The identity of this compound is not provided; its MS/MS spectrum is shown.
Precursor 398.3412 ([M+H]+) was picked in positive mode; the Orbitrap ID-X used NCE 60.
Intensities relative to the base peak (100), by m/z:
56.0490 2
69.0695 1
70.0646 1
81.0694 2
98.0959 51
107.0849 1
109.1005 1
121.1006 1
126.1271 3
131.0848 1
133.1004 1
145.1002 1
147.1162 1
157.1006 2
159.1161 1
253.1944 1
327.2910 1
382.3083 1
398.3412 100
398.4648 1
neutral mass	397.3345
fragments	126.1271 C8H16N+; 98.0959 C6H12N+
formula	C27H43NO
rdbe	7
groups	alcohol, tertiary amine, piperidine, pyrrolidine, steroid-type tetracycle
smiles	C1CC2(C)C(=CCC3C2CCC2(C)C3CC3C2C(C)C2CCC(C)CN23)CC1O
name	Solanidine
